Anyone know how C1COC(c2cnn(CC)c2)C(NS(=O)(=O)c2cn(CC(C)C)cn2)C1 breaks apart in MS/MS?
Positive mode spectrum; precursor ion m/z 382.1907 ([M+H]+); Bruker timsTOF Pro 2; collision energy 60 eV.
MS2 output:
strong (>30%): 123.093 109.077 81.045
medium (5-30%): 187.054 179.119 151.112 151.088 150.103 135.090 134.085 133.077 122.072 107.061 96.082 95.061 82.053
CCS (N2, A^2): 192.8
